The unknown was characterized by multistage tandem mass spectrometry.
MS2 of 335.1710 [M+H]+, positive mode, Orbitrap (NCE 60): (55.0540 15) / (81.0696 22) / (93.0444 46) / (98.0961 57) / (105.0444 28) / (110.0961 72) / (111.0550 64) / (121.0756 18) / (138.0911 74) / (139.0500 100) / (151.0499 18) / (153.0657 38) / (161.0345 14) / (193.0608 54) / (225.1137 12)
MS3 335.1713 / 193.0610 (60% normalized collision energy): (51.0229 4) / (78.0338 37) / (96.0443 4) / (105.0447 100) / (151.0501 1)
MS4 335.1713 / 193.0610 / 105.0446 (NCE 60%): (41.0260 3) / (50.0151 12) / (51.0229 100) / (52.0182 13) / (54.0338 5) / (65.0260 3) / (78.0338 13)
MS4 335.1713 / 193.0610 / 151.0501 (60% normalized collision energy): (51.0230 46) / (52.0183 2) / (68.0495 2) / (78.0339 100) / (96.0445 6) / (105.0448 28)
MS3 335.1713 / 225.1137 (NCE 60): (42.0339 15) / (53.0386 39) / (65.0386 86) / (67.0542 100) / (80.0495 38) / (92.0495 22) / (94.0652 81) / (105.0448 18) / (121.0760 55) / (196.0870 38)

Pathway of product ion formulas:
C16H23N4O4+, minus C7H14N2O gives C9H9N2O3+, minus C3H4O3 gives C6H5N2+
C16H23N4O4+, minus C7H14N2O gives C9H9N2O3+, minus C2H2O gives C7H7N2O2+
C16H23N4O4+, minus C3H10O4 gives C13H13N4+
Chemical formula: C16H22N4O4
2D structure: COC(=O)c1cccc(NC(=O)CNC2(C(N)=O)CCCCC2)n1
